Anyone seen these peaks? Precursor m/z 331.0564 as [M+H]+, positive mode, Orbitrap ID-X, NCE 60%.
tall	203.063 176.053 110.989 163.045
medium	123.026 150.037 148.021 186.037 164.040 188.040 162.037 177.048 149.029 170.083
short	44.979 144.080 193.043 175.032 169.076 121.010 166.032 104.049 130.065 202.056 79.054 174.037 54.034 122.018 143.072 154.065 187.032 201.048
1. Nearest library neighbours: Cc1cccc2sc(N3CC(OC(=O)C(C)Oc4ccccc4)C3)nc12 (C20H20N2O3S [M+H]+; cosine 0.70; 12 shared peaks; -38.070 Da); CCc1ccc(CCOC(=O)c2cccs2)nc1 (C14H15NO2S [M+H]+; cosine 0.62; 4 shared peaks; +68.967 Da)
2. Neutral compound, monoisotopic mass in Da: 330.0497
3. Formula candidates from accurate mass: C21H8F2O2 (-0.3 ppm), C13H10ClF3N4O (-1.2 ppm), C16H14N2O2S2 (-1.7 ppm), C11H14F4N2OS2 (+2.3 ppm), C9H11FN8OS2 (+3.0 ppm); 54 CHNOPSFCl formulas within 5 ppm
4. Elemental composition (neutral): C16H14N2O2S2
5. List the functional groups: ester; benzene ring; thiophene; thiazole
6. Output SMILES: Cc1cccc2sc(N3CC(OC(=O)c4ccsc4)C3)nc12
